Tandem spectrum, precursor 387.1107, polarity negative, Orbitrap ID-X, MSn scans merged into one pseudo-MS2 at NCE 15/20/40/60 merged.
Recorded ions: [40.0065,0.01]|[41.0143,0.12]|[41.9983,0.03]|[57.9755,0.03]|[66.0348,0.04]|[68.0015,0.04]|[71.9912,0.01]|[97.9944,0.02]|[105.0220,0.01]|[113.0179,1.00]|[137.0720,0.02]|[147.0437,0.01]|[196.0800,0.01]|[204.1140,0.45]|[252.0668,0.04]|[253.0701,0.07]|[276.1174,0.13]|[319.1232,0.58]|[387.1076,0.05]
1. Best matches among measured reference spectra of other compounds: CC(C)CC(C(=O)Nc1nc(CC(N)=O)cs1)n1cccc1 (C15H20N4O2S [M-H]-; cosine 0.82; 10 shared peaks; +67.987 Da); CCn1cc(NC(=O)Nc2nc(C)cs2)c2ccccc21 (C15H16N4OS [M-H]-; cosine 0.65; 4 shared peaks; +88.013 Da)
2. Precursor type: [M]-
3. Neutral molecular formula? C23H17NO5
4. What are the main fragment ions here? 319.1232 C20H17NO3-; 252.0668 C15H10NO3-; 41.9983 CNO-
5. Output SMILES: Cc1ccc(Oc2ccc3c(c2)C(=O)N(c2cc(C(=O)O)ccc2C)C3=O)cc1
